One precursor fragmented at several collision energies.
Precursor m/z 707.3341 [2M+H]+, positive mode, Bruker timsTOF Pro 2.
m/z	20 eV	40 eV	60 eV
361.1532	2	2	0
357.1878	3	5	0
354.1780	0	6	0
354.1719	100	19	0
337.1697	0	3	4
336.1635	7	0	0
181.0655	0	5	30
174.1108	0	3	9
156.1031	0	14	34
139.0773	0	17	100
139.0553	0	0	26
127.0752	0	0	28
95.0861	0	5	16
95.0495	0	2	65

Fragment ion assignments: 181.0655 C10H10FO2+; 156.1031 C8H14NO2+; 139.0553 C8H8FO+; 127.0752 C7H11O2+; 95.0861 C7H11+; 95.0495 C6H7O+. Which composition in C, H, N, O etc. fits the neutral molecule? C18H24FNO5. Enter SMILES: COc1ccc(CCC(=O)NCC(C(=O)O)C2CCOCC2)cc1F.
